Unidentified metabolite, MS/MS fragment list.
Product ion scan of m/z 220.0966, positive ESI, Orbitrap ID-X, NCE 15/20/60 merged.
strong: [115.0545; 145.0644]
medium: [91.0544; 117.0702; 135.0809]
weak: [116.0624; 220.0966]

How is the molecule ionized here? [M+H]+. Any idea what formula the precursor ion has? C12H14NO3+. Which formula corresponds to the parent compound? C12H13NO3. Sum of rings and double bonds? 7. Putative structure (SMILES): c1c(C(=O)NCC(=O)O)ccc2c1CCC2.
